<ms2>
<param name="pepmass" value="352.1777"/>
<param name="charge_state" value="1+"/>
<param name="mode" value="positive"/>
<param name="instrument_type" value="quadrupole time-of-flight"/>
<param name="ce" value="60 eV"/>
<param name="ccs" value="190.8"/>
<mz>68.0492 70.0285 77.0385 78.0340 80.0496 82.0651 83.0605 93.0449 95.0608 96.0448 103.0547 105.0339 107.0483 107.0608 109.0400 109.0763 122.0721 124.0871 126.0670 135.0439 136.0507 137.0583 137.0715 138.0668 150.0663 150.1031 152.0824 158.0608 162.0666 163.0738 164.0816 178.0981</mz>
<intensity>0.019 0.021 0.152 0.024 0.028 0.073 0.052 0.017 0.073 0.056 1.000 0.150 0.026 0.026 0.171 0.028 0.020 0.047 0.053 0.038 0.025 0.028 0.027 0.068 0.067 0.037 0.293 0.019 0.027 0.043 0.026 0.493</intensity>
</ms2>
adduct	[M+H]+
candidate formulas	C11H23ClFN9O (+1.7 ppm), C19H21N5O2 (+2.6 ppm), C18H25NO6 (+6.4 ppm), C12H26FN7S2 (+8.3 ppm), C16H22F5N3 (-8.4 ppm); 38 CHNOPSFCl formulas within 10 ppm
formula	C19H21N5O2
smiles	c1nc(CN2CCN(c3nccc(OC)n3)CC2)oc1-c1ccccc1
